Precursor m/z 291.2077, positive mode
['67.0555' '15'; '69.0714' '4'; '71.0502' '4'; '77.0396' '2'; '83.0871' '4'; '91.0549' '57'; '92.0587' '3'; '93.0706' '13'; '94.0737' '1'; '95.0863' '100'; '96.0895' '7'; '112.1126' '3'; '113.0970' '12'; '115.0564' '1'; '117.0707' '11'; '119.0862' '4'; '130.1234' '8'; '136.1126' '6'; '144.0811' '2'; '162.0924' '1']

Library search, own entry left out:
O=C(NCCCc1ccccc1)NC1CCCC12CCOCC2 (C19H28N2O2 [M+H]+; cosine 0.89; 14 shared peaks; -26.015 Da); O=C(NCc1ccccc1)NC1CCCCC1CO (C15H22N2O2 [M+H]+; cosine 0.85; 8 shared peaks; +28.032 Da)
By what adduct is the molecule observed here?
[M+H]+
Exact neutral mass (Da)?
290.1994
Formula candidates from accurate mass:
C10H26N8S (+1.1 ppm), C16H31ClO2 (-2.9 ppm), C17H26N2O2 (+3.4 ppm); 9 CHNOPSFCl formulas within 10 ppm
Best-fit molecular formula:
C17H26N2O2
Connectivity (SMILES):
CC1CC(CNC(=O)NCCCc2ccccc2)CCO1
Instrument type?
Bruker timsTOF Pro 2
Collision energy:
40 eV
